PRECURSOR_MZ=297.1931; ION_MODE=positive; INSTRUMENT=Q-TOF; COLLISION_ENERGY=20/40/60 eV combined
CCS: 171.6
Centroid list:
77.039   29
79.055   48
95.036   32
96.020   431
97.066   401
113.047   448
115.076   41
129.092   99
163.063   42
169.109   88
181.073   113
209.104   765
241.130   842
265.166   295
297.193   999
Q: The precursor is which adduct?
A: [M+H]+
Q: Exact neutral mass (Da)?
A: 296.1848
Q: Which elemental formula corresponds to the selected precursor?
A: C14H25N4O3+
Q: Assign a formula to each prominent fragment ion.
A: 241.130 C10H17N4O3+, 209.104 C9H13N4O2+, 113.047 C3H5N4O+
Q: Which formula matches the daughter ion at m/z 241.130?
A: C10H17N4O3+
Q: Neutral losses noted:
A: C4H8 (butene) to 241.130
Q: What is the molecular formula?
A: C14H24N4O3
Q: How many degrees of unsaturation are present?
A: 5
Q: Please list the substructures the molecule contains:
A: amide, methoxy
Q: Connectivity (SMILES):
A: COCCC1(NC(=O)c2ncn(C(C)(C)C)n2)CCOC1
